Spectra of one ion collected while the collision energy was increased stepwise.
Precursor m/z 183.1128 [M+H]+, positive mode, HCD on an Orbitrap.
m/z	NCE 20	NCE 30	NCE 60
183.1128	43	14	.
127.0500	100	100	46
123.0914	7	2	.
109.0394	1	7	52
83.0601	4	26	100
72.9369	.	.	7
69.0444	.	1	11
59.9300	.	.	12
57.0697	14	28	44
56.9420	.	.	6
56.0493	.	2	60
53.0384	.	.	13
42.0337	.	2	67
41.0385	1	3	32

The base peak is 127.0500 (C5H7N2O2+) when the collision energy is low and 83.0601 (C4H7N2+) when it is high.
Deduce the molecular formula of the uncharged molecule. C9H14N2O2
SMILES: CCC(C)n1ncc(C(=O)O)c1C
